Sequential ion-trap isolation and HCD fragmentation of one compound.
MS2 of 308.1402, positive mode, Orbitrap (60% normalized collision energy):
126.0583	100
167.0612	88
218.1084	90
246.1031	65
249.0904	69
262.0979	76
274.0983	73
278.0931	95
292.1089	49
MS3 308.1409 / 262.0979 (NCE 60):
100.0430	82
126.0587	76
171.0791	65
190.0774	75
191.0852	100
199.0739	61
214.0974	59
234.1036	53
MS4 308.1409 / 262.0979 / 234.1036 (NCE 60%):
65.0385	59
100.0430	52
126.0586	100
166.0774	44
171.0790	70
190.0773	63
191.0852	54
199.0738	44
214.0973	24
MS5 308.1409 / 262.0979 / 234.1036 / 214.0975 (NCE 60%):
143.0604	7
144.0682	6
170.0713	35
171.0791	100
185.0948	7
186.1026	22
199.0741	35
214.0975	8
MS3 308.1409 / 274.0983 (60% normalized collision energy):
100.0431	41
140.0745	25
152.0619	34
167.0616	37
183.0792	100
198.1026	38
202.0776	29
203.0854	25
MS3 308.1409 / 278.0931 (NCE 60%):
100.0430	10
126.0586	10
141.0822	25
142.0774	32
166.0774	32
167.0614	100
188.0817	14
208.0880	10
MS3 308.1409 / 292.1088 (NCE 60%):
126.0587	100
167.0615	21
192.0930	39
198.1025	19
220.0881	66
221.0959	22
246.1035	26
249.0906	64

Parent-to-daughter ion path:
C15H19FN3O3+, minus C2H6O gives C13H13FN3O2+, minus CO gives C12H13FN3O+, minus FH gives C12H12N3O+
C15H19FN3O3+, minus CH6O gives C14H13FN3O2+
C15H19FN3O3+, minus C2H6 gives C13H13FN3O3+
C15H19FN3O3+, minus CH4 gives C14H15FN3O3+
Adduct	[M+H]+
Formula	C15H18FN3O3
Smiles	CCc1ncnc(Nc2cc(OC)c(OC)c(OC)c2)c1F
